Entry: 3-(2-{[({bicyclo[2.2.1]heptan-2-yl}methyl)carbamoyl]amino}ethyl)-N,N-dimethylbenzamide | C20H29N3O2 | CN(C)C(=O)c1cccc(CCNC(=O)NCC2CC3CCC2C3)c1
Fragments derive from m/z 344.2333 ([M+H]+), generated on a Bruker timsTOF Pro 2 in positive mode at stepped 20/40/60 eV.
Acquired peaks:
intense: 148.0765 [C9H10NO+] 193.1348 [C11H17N2O+]
moderate: 79.0550 [C6H7+] 103.0550 [C8H7+] 109.1020 [C8H13+] 124.1129 [C8H14N+] 131.0500 [C9H7O+] 133.0658 [C9H9O+] 176.1078 [C11H14NO+] 219.1137 [C12H15N2O2+] 344.2336 [C20H30N3O2+]
faint: 107.0861 [C8H11+]
Ion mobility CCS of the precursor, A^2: 184.5
